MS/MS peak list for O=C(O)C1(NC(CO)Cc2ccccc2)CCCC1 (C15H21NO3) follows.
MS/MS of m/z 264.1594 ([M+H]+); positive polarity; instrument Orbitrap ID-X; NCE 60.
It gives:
m/z: 67.0539 Int.: 55
m/z: 84.0803 Int.: 438
m/z: 91.0538 Int.: 999
m/z: 105.0695 Int.: 63
m/z: 115.0537 Int.: 27
m/z: 117.0695 Int.: 175
